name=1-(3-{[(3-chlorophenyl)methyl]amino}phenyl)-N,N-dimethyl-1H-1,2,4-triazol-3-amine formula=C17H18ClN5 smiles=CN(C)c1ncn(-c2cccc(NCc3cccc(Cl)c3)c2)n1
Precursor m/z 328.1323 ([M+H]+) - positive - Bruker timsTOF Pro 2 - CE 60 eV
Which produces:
203.1168:21 188.0934:16 176.1059:17 161.0827:29 160.0872:12 148.0913:11 133.0668:74 125.0156:100 106.0657:14 106.0530:28 105.0450:17 89.0391:15 79.0423:19 78.0344:12
CCS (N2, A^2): 181.1
